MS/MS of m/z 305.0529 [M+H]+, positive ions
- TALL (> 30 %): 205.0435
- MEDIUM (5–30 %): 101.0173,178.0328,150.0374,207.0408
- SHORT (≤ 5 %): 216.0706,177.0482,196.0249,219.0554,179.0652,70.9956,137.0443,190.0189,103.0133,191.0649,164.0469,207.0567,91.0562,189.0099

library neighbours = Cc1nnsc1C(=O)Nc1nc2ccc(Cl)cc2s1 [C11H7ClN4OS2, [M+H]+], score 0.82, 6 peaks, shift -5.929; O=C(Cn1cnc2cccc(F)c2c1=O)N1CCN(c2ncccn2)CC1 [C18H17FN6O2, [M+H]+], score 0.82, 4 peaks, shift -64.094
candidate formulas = C13H12N4OS2 (+1.2 ppm), C8H12F4N4S2 (+5.5 ppm), C8H14ClFN2O7 (-5.7 ppm), C13H15ClFO3P (+8.2 ppm); 74 CHNOPSFCl formulas within 10 ppm
formula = C13H12N4OS2
smiles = Cc1cc(C)c2nc(NC(=O)c3snnc3C)sc2c1
instrument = Bruker timsTOF Pro 2
collision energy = 40 eV
ccs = 170.1
